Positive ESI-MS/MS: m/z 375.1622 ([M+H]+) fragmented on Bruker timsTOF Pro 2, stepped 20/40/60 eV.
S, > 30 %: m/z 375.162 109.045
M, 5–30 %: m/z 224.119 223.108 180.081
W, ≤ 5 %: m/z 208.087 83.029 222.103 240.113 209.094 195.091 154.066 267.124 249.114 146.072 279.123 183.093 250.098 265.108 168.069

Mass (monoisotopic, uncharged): 374.1543
Precursor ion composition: C22H20FN4O+
Propose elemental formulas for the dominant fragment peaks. 224.119 C14H14N3+, 222.103 C14H12N3+, 208.087 C13H10N3+, 109.045 C7H6F+
Which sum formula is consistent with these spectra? C22H19FN4O
Ring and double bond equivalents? 15
Molecular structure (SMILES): Cc1nn(C)c2nc(-c3ccccc3)cc(C(=O)NCc3ccccc3F)c12
Common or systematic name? N-[(2-fluorophenyl)methyl]-1,3-dimethyl-6-phenyl-1H-pyrazolo[3,4-b]pyridine-4-carboxamide
